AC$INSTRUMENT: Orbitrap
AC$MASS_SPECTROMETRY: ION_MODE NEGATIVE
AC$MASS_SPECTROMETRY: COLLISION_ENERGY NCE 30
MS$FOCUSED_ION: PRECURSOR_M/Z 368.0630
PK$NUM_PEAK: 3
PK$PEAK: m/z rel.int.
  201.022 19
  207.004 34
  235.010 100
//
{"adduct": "[M-H]-", "neutral_mass": "369.0703", "candidate_formulas": "C19H16ClN3OS (0.0 ppm), C9H20Cl2F2N5O2P (+0.8 ppm), C9H14ClF2N9OS (+1.1 ppm), C12H7F4N9O (-1.9 ppm), C11H14F3N5O4S (-4.3 ppm); 69 CHNOPSFCl formulas within 5 ppm", "formula": "C19H16ClN3OS", "smiles": "O=C(CSc1ccc(-c2ccc(Cl)cc2)nn1)NCc1ccccc1"}
